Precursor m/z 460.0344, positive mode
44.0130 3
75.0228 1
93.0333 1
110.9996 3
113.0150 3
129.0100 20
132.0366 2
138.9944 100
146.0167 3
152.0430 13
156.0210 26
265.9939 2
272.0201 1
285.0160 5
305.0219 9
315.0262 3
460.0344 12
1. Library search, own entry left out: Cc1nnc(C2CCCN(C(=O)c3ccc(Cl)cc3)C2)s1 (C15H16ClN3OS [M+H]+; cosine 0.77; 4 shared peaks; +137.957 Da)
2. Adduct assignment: [M+H]+
3. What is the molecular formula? C18H11Cl2F4N5O
4. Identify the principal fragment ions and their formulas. 156.0210 C7H7ClNO+; 138.9944 C7H4ClO+
5. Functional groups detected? amide, aniline nitrogen, guanidine, benzene ring, pyrazole, trifluoromethyl, aryl fluoride
6. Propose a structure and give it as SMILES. O=C(NC(=Nc1cc(C(F)(F)F)[nH]n1)Nc1cc(F)cc(Cl)c1)c1cccc(Cl)c1
7. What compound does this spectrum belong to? Parimifasor
8. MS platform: Orbitrap ID-X
9. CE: NCE 20/30/60 merged
